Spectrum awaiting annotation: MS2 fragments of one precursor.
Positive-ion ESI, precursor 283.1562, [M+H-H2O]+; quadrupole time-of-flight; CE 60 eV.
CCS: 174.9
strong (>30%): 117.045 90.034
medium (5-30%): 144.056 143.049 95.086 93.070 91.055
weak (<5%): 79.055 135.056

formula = C16H20N4O2
smiles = C(=O)(NCC1(O)CCCCC1)c1cccc(-n2cccn2)n1
